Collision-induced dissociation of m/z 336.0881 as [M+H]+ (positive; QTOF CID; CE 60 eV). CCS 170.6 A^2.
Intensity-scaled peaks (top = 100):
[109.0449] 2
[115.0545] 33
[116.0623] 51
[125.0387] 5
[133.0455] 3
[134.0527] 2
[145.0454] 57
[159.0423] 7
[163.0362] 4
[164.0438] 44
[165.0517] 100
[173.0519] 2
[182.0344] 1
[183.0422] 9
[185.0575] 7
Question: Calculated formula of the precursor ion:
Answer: C14H17F3NO3S+
Question: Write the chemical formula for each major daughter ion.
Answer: 145.0454 C10H6F+, 116.0623 C9H8+, 115.0545 C9H7+
Question: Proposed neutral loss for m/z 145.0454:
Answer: C4H11F2NO3S
Question: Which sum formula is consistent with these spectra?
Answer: C14H16F3NO3S
Question: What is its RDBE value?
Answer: 6
Question: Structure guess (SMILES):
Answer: CS(=O)(=O)CCNC(=O)C1(c2cccc(C(F)(F)F)c2)CC1
Question: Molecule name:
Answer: N-(2-methanesulfonylethyl)-1-[3-(trifluoromethyl)phenyl]cyclopropane-1-carboxamide
